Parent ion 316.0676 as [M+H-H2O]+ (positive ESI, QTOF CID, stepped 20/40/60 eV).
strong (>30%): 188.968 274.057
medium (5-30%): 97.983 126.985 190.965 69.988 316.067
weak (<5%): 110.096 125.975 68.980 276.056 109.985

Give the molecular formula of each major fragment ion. 274.057 C11H16NO3S2+, 188.968 C6H5O3S2+, 110.096 C7H12N+
To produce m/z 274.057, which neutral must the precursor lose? C2H2O
Candidate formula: C13H19NO5S2
Q: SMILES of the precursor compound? CC(C)CN(CCC(=O)O)C(=O)c1ccc(S(C)(=O)=O)s1
Library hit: 3-[1-(5-methanesulfonylthiophen-2-yl)-N-(2-methylpropyl)formamido]propanoic acid
